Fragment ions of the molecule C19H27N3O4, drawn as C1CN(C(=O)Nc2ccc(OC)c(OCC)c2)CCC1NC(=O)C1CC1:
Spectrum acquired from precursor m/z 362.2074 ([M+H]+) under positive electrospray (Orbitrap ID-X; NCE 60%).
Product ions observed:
LARGE [above 30% of base peak]: 127.0871 84.0810 69.0336
MEDIUM [5-30%]: 67.0544 56.0496 55.0544
SMALL [below 5%]: 101.1077 82.0653
